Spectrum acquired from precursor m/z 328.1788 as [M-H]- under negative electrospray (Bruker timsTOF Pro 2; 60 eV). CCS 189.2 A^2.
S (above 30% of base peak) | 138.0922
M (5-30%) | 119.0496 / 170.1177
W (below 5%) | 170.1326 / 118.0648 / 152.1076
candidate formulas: C17H23N5O2 (+2.7 ppm), C12H24ClN9 (+5.3 ppm), C14H29F2NO3S (+7.5 ppm); 26 CHNOPSFCl formulas within 10 ppm
formula: C17H23N5O2
fragments: 170.1177 C9H16NO2-; 152.1076 C9H14NO-; 138.0922 C8H12NO-; 119.0496 C8H7O-; 118.0648 C8H8N-
smiles: COC1CCC(CC(=O)NCc2ccc(-c3nnn[nH]3)cc2)CC1
